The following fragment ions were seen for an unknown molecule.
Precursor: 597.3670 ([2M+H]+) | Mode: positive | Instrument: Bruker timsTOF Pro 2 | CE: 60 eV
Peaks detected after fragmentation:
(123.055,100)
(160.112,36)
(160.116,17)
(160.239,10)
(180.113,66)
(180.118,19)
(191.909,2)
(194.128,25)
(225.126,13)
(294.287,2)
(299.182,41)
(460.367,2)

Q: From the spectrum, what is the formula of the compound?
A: C17H22N4O
Q: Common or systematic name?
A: 4-(1-ethyl-1H-pyrazole-4-carbonyl)-1,3-dimethyl-2,3,4,5-tetrahydro-1H-1,4-benzodiazepine
Q: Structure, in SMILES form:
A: CCn1cc(C(=O)N2Cc3ccccc3N(C)CC2C)cn1
